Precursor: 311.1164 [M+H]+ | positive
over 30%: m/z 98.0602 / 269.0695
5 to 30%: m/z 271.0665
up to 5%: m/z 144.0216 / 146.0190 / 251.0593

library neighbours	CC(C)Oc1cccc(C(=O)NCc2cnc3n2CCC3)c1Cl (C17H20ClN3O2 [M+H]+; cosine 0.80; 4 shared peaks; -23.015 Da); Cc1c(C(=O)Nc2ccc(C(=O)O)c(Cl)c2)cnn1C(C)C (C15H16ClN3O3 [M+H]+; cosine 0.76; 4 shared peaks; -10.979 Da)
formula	C15H19ClN2O3
fragments	269.0695 C12H14ClN2O3+, 144.0216 C6H7ClNO+, 98.0602 C5H8NO+
groups	amide, lactam, benzene ring, aryl chloride
smiles	CC(C)Oc1c(Cl)cccc1NC(=O)C1CCCC(=O)N1
instrument	Bruker timsTOF Pro 2
collision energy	20 eV
ccs	170.8
